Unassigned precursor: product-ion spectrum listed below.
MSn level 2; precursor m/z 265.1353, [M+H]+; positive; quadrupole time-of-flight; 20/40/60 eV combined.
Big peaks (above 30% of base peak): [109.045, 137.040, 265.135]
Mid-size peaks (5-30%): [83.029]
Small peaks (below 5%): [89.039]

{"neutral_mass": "264.1274", "precursor_ion": "C14H18FN2O2+", "fragments": "137.040 C8H6FO+; 109.045 C7H6F+", "diagnostic_ions": "109.045 = fluorobenzyl", "formula": "C14H17FN2O2", "rdbe": "7", "groups": "amide, secondary amine, benzene ring, morpholine, pyrrolidine, aryl fluoride", "smiles": "Cc1cc(C(=O)N2CCOC3CNCC32)ccc1F"}
